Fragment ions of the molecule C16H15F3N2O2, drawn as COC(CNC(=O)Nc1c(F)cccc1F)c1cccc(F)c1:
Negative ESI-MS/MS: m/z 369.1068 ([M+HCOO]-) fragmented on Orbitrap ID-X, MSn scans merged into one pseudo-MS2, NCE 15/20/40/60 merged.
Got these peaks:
128.032 100
323.101 37
136.057 11
88.019 6
44.998 6
41.998 5
303.095 4
151.031 3
108.026 3
109.046 2
